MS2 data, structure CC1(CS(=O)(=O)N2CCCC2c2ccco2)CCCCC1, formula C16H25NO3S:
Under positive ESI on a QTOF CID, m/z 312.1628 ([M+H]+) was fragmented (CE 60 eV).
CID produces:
tall (>30%)	77.039, 91.055, 103.054
medium (5-30%)	69.070, 79.054, 81.034, 93.070, 121.066
short (<5%)	65.039, 67.054, 81.069, 95.050, 102.047
CCS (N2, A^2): 168.3
